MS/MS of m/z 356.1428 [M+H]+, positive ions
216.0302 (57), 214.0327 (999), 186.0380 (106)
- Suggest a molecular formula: C19H21N3O2S
- Annotated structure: CN(CC(=O)N1CCCC1)C(=O)c1ccc(Sc2ccccn2)cc1
- Which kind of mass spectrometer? Bruker timsTOF Pro 2
- Collision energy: 40 eV
- CCS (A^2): 178.1
